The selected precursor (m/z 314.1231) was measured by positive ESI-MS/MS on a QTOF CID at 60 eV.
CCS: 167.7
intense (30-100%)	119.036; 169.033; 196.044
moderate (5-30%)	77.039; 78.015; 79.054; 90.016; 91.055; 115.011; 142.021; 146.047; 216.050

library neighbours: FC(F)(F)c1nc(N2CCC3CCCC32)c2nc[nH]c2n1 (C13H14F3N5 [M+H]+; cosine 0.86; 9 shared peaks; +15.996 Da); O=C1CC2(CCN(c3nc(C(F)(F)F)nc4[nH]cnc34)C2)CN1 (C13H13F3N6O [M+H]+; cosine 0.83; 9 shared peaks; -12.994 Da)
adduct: [M+H]+
neutral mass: 313.1150
formula: C13H14F3N5O
fragments: 216.050 C7H5F3N5+; 119.036 C5H3N4+; 79.054 C6H7+
groups: pyrrolidine; imidazole; pyrimidine; trifluoromethyl
smiles: C12(CCOC1)CCN(c1nc(C(F)(F)F)nc3[nH]cnc13)C2
